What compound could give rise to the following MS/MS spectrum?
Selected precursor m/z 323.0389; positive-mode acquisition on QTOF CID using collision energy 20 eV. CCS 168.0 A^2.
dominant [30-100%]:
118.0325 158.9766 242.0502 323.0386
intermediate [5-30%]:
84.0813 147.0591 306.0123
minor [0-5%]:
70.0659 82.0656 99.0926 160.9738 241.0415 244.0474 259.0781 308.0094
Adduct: [M+H]+
Neutral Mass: 322.0310
Precursor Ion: C12H17Cl2N2O2S+
Fragments: 306.0123 C12H14Cl2NO2S+, 158.9766 C7H5Cl2+, 118.0325 C4H8NOS+
Neutral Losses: H3N (ammonia) to 306.0123
Formula: C12H16Cl2N2O2S
Rdbe: 5
Groups: primary amine; sulfonamide; benzene ring; pyrrolidine; aryl chloride
Smiles: NCC1CCCN1S(=O)(=O)Cc1cc(Cl)cc(Cl)c1
